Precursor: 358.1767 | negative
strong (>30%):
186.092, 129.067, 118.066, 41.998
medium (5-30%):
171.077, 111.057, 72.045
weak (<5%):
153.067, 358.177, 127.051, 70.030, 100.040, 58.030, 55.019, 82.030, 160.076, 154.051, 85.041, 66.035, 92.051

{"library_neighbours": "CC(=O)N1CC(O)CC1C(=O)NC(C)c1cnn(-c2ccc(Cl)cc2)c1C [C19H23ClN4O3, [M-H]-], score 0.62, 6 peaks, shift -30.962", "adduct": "[M-H]-", "formula": "C19H25N3O4", "precursor_ion": "C19H24N3O4-", "fragments": "186.092 C12H12NO-; 129.067 C5H9N2O2-; 118.066 C8H8N-", "groups": "amide, alcohol, benzene ring, pyrrolidine", "smiles": "CC(=O)N1CC(O)CC1C(=O)NC(C)c1ccc(NC(=O)C2CC2)cc1", "instrument": "Orbitrap ID-X, MSn scans merged into one pseudo-MS2", "collision_energy": "merged NCE 20/30/40/60"}
